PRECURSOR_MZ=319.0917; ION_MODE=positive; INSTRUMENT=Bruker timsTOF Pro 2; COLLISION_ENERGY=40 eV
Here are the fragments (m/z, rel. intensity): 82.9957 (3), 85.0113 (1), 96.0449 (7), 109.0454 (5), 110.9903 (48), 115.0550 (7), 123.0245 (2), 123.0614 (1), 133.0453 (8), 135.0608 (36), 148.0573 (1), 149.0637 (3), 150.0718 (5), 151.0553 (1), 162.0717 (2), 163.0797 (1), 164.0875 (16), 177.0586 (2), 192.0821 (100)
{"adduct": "[M+H]+", "candidate_formulas": "C8H17ClF2N6OS (+1.0 ppm), C16H15FN2O2S (+1.9 ppm), C8H12ClFN10O (-7.5 ppm), C13H19O7P (-7.6 ppm), C14H14F4N2S (+9.6 ppm); 71 CHNOPSFCl formulas within 10 ppm", "formula": "C16H15FN2O2S", "diagnostic_ions": "109.0454 = fluorobenzyl", "smiles": "CN1C(=O)CC(NC(=O)c2ccsc2)C1c1ccc(F)cc1"}
